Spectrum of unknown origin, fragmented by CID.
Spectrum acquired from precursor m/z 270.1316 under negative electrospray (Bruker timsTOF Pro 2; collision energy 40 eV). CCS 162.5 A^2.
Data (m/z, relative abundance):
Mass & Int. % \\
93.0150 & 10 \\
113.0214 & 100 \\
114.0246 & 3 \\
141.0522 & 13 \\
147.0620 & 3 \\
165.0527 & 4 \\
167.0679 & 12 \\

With [M-H]- as the ion type, we get M = 270.1316 + 1.0073 = 271.1389.
10 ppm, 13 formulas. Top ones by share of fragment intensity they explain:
C9H17N7O3 -1.5 ppm, 88%
C14H19F2NO2 +1.8 ppm, 98%
C8H21N3O7 +3.4 ppm, 88%
Fragment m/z 93.0150 (C6H2F-) is derivable from C14H19F2NO2 only; C9H17N7O3 lacks the atoms for it.
Going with C14H19F2NO2 here - most fragments fit it, +1.8 ppm off, RDBE 5.
Reading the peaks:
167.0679 C10H9F2-, loss of C4H9NO2
165.0527 C10H7F2-, loss of C4H11NO2
147.0620 C10H8F-, loss of C4H10FNO2
141.0522 C8H7F2-, loss of C6H11NO2
113.0214 C6H3F2-, loss of C8H15NO2
93.0150 C6H2F-, loss of C8H16FNO2
Fragment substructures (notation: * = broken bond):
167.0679 *C(C)CCc1ccc(F)c(F)c1
141.0522 *CCc1ccc(F)c(F)c1
113.0214 *c1ccc(F)c(F)c1
The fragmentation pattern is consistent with CC(CCc1ccc(F)c(F)c1)NC(=O)C(C)(C)O, formula C14H19F2NO2.
